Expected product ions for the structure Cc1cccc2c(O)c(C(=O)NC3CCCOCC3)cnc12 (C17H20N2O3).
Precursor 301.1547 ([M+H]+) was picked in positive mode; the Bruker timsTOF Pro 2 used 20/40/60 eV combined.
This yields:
S (> 30 %): 186.056, 301.155 | M (5–30 %): 81.070, 99.081, 103.055, 116.107, 130.066, 142.066, 158.060, 185.071, 203.082 | W (≤ 5 %): 77.039
CCS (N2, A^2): 171.9
